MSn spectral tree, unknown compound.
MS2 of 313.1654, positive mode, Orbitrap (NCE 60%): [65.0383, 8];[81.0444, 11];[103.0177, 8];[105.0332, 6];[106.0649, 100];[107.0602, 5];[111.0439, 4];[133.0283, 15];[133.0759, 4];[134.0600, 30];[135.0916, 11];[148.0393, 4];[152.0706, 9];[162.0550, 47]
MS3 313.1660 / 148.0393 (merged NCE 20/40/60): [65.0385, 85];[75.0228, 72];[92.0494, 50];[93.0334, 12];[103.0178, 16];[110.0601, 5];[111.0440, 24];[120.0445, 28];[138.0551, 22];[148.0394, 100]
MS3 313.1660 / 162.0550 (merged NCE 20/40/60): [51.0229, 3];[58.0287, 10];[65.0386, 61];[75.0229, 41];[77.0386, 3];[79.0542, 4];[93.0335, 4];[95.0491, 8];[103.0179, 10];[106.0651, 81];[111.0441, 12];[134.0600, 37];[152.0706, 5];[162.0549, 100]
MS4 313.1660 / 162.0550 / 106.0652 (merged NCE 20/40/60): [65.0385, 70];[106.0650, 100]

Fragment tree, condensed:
C17H21N4O2+, minus C9H15N3 gives C8H6NO2+
C17H21N4O2+, minus C8H13N3 gives C9H8NO2+, minus C2O2 gives C7H8N+
1. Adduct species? [M+H]+
2. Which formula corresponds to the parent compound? C17H20N4O2
3. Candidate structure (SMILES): CNC(=O)c1cccc(C(=O)N2CCCCC2c2ccn[nH]2)c1
